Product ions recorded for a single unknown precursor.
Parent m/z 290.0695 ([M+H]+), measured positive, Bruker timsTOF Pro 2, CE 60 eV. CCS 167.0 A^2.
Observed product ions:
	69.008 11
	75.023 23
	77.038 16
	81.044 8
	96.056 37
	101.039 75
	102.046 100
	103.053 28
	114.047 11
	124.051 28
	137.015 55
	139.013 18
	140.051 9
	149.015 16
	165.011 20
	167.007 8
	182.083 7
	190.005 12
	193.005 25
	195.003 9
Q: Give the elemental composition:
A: C14H12ClN3O2
Q: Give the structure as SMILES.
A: c1(C)c(C(=O)Nc2ccn(C)n2)oc2ccc(Cl)cc12
